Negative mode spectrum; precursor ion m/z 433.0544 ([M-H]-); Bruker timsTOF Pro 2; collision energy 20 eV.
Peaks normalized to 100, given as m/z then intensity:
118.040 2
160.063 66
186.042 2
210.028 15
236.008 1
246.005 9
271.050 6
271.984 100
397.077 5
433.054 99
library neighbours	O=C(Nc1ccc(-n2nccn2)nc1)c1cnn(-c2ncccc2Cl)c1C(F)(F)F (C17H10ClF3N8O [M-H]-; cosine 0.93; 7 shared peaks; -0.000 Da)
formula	C17H10ClF3N8O
fragments	271.984 C10H2ClF3N3O-; 210.028 C9H3F3N3-; 160.063 C7H6N5-
smiles	O=C(Nc1ccc(-n2cncn2)nc1)c1cnn(-c2ncccc2Cl)c1C(F)(F)F
